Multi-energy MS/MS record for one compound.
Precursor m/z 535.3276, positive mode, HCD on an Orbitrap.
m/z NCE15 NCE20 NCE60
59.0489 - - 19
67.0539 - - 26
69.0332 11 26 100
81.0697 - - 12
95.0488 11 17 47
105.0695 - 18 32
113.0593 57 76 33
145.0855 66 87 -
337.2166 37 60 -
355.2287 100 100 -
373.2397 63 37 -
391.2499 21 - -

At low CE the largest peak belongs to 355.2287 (C23H31O3+); by high CE, 69.0332 (C4H5O+) is largest.
adduct: [M+H]+
fragments: 391.2499 C23H35O5+, 373.2397 C23H33O4+, 355.2287 C23H31O3+, 337.2166 C23H29O2+, 145.0855 C7H13O3+, 113.0593 C6H9O2+, 105.0695 C8H9+, 95.0488 C6H7O+
formula: C30H46O8
smiles: COC1CC(OC2CCC3(C)C4CCC5(C)C(C6=CC(=O)OC6)CCC5(O)C4CCC3(O)C2)OC(C)C1O
name: Periplocymarin
reported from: Periploca sepium, Strophanthus kombe and others
